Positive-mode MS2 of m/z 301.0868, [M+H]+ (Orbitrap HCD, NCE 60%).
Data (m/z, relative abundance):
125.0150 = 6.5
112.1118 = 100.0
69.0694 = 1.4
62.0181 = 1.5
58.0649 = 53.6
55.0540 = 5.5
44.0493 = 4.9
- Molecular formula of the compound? C14H18Cl2N2O
- Any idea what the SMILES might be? O=C(CN1CCCCCC1)Nc1cc(Cl)ccc1Cl
- Title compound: 2-(azepan-1-yl)-N-(2,5-dichlorophenyl)acetamide
